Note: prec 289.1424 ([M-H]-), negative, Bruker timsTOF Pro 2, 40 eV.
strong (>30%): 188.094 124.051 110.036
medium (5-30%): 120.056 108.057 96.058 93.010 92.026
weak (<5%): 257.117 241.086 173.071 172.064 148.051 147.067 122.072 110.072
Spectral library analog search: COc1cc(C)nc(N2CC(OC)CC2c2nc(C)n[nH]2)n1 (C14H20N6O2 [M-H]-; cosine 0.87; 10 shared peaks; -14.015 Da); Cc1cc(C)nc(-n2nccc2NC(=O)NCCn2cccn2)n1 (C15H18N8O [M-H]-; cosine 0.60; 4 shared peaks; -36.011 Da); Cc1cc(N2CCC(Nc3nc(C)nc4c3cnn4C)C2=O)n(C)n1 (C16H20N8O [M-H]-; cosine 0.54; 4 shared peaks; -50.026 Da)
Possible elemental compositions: C13H18N6O2 (+1.9 ppm), C10H19FN6O3 (-2.0 ppm), C12H23ClN4O2 (-4.4 ppm); 22 CHNOPSFCl formulas within 10 ppm
Chemical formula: C13H18N6O2
What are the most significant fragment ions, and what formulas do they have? 124.051 C5H6N3O-, 110.036 C4H4N3O-, 92.026 C4H2N3-
Rings/DBs: 8
Structure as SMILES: COc1ccnc(N2CC(OC)CC2c2nc(C)n[nH]2)n1
